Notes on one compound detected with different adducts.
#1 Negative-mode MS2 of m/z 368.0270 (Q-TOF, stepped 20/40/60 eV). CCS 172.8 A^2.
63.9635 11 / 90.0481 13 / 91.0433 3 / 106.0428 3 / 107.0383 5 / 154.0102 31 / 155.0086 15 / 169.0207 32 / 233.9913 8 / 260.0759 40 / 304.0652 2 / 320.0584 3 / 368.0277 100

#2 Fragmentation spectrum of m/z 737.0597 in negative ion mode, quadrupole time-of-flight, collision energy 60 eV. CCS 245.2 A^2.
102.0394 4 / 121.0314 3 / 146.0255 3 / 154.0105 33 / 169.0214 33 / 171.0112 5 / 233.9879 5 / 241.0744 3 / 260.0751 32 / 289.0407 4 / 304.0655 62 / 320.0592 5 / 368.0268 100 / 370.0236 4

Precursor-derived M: 369.0343 from 368.0270 as [M-H]-; 369.0335 from 737.0597 as [2M-H]-.
1. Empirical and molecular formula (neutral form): C15H15NO6S2
2. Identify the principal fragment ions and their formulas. from the [M-H]- precursor, 233.9913 C7H8NO4S2-, 169.0207 C7H7NO2S-, 154.0102 C7H6O2S-, 90.0481 C7H6-, 63.9635 O2S-
3. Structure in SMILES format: CS(=O)(=O)c1ccc(S(=O)(=O)NCc2ccc(C(=O)O)cc2)cc1
